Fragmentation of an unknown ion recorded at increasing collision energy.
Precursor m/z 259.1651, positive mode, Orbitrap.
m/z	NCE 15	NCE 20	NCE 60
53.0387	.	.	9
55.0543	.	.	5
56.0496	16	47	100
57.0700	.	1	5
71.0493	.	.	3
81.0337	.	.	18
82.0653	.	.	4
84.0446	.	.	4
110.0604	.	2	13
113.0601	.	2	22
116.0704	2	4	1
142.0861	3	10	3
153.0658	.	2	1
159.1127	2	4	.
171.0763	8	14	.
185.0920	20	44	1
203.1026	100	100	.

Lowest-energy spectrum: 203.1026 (C8H15N2O4+) on top. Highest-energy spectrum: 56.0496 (C3H6N+) on top.
{"adduct": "[M+H]+", "fragments": "203.1026 C8H15N2O4+; 185.0920 C8H13N2O3+; 171.0763 C7H11N2O3+; 142.0861 C7H12NO2+; 113.0601 C6H9O2+; 110.0604 C6H8NO+; 81.0337 C5H5O+; 56.0496 C3H6N+", "formula": "C12H22N2O4", "smiles": "COC(=O)C1CN(C(=O)OC(C)(C)C)CCC1N"}
